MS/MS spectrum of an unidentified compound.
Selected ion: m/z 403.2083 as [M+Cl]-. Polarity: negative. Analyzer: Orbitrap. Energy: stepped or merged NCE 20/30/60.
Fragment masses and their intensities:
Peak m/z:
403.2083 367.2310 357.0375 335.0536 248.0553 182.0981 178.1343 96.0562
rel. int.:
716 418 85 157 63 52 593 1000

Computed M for [M+Cl]-: 403.2083 - 34.9694 = 368.2389
There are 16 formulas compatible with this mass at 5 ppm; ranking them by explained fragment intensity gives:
C14H28N10O2 -2.1 ppm, 88%
C19H30F2N4O +0.4 ppm, 87%
C22H29FN4 +3.5 ppm, 87%
C12H27F3N10 +4.5 ppm, 60%
C21H36O3S +1.0 ppm, 20%
C14H28N10O2 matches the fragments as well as C19H30F2N4O; still, the formula is C19H30F2N4O (+0.4 ppm, RDBE 6).
Annotated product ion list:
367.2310 C19H29F2N4O-, loss of hydrogen chloride (ClH)
178.1343 C10H16N3-, loss of C9H14ClF2NO
96.0562 C4H6N3-, loss of C15H24ClF2NO
Substructures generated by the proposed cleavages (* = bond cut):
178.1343 *Nc1nn(C2CCCCC2)cc1C
96.0562 *Nc1nn(*)cc1C
Structure: Cc1cn(C2CCCCC2)nc1NC(=O)NC(C)C1CCC(F)(F)CC1 (C19H30F2N4O).
